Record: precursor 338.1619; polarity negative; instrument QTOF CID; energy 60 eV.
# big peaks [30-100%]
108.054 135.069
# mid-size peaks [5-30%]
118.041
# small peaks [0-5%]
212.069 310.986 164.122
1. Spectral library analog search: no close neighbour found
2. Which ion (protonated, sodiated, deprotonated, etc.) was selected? [M-H]-
3. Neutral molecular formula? C18H21N5O2
4. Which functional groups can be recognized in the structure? amide; methoxy; benzene ring; indole; pyrrolidine
5. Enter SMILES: COC1CC(c2ncn[nH]2)N(C(=O)CCc2c[nH]c3ccccc23)C1
6. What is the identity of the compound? 3-(1H-indol-3-yl)-1-[(2S,4R)-4-methoxy-2-(1H-1,2,4-triazol-5-yl)pyrrolidin-1-yl]propan-1-one
